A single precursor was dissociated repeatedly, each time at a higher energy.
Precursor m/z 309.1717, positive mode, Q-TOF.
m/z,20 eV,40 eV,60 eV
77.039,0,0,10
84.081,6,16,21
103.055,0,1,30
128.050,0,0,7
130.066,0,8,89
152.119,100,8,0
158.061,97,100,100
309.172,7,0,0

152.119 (C8H14N3+) is most intense at low collision energy but is overtaken by 158.061 (C10H8NO+) at high collision energy.
Question: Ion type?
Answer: [M+H]+
Question: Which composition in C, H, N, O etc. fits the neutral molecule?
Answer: C18H20N4O
Question: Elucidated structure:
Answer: Cc1[nH]c2ccccc2c1C(=O)N1CCCC(n2cccn2)C1
